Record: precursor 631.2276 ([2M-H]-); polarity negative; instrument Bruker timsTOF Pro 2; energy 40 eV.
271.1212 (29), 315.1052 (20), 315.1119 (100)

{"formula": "C15H16N4O4", "smiles": "O=C(O)c1ccc(C(=O)N2CCCC(c3nc(=O)[nH][nH]3)C2)cc1"}
